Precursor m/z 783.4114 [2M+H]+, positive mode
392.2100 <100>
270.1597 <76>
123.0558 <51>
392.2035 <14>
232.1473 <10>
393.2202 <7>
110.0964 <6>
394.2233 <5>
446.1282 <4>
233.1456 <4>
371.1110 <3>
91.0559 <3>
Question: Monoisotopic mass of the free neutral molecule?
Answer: 391.2008
Question: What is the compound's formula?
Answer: C22H25N5O2
Question: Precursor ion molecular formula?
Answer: C44H51N10O4+
Question: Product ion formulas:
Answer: 392.2100 C22H26N5O2+; 270.1597 C16H20N3O+; 123.0558 C6H7N2O+; 110.0964 C7H12N+; 91.0559 C7H7+
Question: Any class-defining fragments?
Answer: 91.0559 = benzyl/tropylium
Question: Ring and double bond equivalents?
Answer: 13
Question: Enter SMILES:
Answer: CCc1nc(C(=O)N2CC3CCCC3(c3nc(Cc4ccccc4)no3)C2)c[nH]1
Question: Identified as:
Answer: 5-[(3aS,6aS)-2-(2-ethyl-1H-imidazole-4-carbonyl)-octahydrocyclopenta[c]pyrrol-3a-yl]-3-benzyl-1,2,4-oxadiazole
Question: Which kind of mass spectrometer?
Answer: Bruker timsTOF Pro 2
Question: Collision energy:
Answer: 60 eV
Question: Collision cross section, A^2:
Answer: 272.8
